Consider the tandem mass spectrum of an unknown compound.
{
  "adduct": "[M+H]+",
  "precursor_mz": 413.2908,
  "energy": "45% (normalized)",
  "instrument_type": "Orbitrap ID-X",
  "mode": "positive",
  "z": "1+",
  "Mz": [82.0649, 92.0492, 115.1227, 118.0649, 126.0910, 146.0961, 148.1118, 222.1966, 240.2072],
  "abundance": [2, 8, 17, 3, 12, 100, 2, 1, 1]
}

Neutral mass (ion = [M+H]+): 413.2908 - 1.0073 = 412.2835 Da.
Entry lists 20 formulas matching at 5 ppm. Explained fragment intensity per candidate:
C24H36N4O2 -0.7 ppm, 100%
C17H33FN10O +3.0 ppm, 100%
C21H37FN4O3 -3.5 ppm, 100%
Equal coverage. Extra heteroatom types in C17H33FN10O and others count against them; C24H36N4O2 stands (-0.7 ppm, RDBE 9).
Product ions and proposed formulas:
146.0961 C10H12N+, loss of C14H25N3O2
126.0910 C7H12NO+, loss of C17H25N3O
118.0649 C8H8N+, loss of C16H29N3O2
115.1227 C6H15N2+, loss of C18H22N2O2
92.0492 C6H6N+, loss of C18H31N3O2
Possible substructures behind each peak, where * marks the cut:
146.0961 *C1(c2cccnc2)CCCC1
115.1227 *N1CCN(CC)CC1
With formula C24H36N4O2, the structure that explains the spectrum is CCN1CCN(C(=O)CC2CCN(C(=O)C3(c4cccnc4)CCCC3)CC2)CC1.
